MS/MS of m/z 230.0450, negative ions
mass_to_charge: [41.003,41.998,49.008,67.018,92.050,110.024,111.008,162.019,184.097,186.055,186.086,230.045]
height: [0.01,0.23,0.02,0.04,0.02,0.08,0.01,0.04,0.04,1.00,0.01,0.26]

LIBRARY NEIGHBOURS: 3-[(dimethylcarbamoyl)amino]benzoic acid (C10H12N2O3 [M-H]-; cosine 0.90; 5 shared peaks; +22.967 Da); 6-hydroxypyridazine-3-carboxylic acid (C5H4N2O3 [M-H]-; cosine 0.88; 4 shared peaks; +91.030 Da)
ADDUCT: [M-H]-
CANDIDATE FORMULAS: C7H9F4NO3 (+1.8 ppm), C12H9NO4 (-3.8 ppm), C5H14FN3O2S2 (+4.9 ppm); 7 CHNOPSFCl formulas within 5 ppm
FORMULA: C12H9NO4
PRECURSOR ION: C12H8NO4-
NEUTRAL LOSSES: CO2 (carbon dioxide) to 186.055
GROUPS: carboxylic acid, amide, benzene ring, furan
SMILES: O=C(O)c1cccc(NC(=O)c2ccco2)c1
NAME: 3-(furan-2-amido)benzoic acid
INSTRUMENT: Orbitrap ID-X
COLLISION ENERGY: stepped or merged NCE 20/30/60
